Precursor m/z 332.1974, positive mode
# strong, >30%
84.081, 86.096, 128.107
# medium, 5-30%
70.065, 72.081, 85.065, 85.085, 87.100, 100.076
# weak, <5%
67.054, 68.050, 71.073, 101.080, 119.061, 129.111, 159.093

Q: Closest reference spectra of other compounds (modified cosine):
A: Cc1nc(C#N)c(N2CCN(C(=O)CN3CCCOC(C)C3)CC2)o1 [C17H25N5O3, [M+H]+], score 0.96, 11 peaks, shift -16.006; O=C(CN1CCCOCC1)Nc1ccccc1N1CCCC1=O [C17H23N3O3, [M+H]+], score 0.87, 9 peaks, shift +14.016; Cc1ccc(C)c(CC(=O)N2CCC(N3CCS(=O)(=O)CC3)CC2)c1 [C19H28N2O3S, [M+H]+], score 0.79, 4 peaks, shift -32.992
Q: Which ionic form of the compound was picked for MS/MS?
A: [M+H]+
Q: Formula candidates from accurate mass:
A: C18H25N3O3 (+1.6 ppm), C16H30NO4P (-3.4 ppm), C15H29N3O3S (-8.6 ppm), C13H23F2N7O (-9.3 ppm); 23 CHNOPSFCl formulas within 10 ppm
Q: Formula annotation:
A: C18H25N3O3
Q: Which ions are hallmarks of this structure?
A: 70.065 = pyrrolinium (proline/pyrrolidine immonium)
Q: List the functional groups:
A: amide; lactam; tertiary amine; benzene ring
Q: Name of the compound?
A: 2-(2-methyl-1,4-oxazepan-4-yl)-N-[2-(2-oxopyrrolidin-1-yl)phenyl]acetamide
Q: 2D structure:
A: CC1CN(CC(=O)Nc2ccccc2N2CCCC2=O)CCCO1
Q: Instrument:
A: Bruker timsTOF Pro 2
Q: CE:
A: 60 eV
Q: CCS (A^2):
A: 176.3
